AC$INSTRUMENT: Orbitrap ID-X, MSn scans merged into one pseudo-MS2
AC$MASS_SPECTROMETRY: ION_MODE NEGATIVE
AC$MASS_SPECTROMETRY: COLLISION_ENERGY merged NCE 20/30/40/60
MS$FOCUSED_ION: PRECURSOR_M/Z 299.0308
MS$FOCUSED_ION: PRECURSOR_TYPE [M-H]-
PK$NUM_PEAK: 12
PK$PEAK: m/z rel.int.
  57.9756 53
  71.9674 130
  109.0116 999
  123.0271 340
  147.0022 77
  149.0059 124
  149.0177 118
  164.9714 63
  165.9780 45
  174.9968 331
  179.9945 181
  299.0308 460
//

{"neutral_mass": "300.0391", "precursor_ion": "C15H11N2OS2-", "fragments": "174.9968 C8H3N2OS-; 149.0177 C7H5N2S-; 149.0059 C8H5OS-; 147.0022 C7H3N2S-; 123.0271 C7H7S-; 109.0116 C6H5S-; 71.9674 C2OS-; 57.9756 CNS-", "formula": "C15H12N2OS2", "rdbe": "11", "groups": "amide, thioether, benzene ring, thiazole", "smiles": "O=C(CSc1ccccc1)Nc1ccc2scnc2c1"}
